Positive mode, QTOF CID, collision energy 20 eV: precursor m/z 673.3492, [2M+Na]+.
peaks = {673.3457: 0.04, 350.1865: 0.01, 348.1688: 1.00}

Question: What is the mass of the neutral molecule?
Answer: 325.1790
Question: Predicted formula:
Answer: C19H23N3O2
